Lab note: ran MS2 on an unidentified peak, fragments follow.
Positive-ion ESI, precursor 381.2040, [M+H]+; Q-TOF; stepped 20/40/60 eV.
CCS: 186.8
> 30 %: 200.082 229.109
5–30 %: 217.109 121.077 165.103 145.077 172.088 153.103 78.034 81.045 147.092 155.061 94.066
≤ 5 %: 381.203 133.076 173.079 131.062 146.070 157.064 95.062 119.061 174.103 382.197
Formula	C20H24N6O2
Name	rac-5-ethyl-N-{[(2R,3S)-2-(1H-pyrazol-4-yl)oxan-3-yl]methyl}-1-(pyridin-2-yl)-1H-pyrazole-4-carboxamide
Smiles	C1(CNC(=O)c2cnn(-c3ccccn3)c2CC)CCCOC1c1cn[nH]c1
